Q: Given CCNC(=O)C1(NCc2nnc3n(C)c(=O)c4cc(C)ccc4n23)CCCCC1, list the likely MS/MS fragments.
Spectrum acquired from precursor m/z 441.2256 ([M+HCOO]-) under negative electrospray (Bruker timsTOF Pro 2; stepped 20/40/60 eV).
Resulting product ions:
big peaks [30-100%]: m/z 181.1348 213.0783 395.2191
mid-size peaks [5-30%]: m/z 154.1236 441.2263
small peaks [0-5%]: m/z 152.1077 170.0724 188.0832
Ion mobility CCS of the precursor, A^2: 204.5
